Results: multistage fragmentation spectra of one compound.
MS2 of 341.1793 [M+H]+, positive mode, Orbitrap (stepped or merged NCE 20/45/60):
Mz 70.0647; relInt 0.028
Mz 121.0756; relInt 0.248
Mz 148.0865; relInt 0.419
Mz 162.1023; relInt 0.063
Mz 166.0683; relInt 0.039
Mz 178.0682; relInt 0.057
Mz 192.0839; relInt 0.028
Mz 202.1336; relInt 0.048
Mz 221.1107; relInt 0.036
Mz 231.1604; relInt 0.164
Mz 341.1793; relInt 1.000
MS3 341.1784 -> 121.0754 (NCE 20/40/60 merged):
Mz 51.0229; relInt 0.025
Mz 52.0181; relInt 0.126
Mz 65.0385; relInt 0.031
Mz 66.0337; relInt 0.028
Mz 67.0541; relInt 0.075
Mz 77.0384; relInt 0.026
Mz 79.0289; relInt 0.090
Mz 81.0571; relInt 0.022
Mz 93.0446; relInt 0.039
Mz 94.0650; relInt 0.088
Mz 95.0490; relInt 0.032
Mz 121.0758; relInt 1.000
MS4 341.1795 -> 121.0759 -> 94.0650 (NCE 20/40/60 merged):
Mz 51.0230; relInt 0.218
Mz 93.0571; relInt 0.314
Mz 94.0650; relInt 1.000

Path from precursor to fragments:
C19H25N4S+ -(C12H16N2S)-> C7H9N2+ -(CHN)-> C6H8N+
Question: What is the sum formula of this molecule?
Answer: C19H24N4S
Question: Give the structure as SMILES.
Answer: c1nc(C2CC2)cc(N2CCC(N3CCc4sccc4C3)CC2)n1
